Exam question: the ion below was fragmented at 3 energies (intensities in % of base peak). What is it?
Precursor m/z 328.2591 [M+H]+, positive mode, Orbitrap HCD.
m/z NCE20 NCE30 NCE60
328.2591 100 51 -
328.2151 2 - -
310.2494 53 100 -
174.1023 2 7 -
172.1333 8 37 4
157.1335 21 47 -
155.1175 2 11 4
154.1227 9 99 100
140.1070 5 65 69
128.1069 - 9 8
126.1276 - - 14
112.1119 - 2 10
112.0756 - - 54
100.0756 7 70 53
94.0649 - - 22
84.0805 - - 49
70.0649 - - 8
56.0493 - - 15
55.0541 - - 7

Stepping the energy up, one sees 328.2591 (C17H34N3O3+) lose its lead to 154.1227 (C9H16NO+).
FORMULA	C17H33N3O3
SMILES	O=C(NCC(C)(O)CN1CCOCC1)C1CCN(C(C)C)CC1
